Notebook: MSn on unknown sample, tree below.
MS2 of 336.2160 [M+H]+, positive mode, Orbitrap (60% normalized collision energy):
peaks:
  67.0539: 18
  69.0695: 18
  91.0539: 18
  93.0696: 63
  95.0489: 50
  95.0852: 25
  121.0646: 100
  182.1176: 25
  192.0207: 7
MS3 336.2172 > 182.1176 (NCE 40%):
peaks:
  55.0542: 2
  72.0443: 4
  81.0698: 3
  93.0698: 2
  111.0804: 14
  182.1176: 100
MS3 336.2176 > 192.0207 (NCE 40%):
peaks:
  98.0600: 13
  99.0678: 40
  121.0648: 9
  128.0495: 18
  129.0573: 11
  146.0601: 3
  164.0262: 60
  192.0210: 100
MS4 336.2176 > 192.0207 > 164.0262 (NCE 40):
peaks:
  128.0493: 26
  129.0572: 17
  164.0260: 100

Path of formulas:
C19H30NO4+ -(C9H14O2)-> C10H16NO2+
FORMULA	C19H29NO4
SMILES	COCCN(CC1(C)CCOCC1)C(=O)C(C)Oc1ccccc1
NAME	N-(2-methoxyethyl)-N-[(4-methyloxan-4-yl)methyl]-2-phenoxypropanamide
